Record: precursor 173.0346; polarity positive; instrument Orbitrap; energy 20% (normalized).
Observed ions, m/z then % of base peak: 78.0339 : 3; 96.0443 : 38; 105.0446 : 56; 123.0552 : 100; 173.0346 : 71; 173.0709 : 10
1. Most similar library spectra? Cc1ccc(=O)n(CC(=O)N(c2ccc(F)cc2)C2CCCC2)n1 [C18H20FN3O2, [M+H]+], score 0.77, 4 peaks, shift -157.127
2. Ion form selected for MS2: [M+H-H2O]+
3. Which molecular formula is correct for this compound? C9H6N2O3
4. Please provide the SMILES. O=C(O)c1cnc2ccccn2c1=O
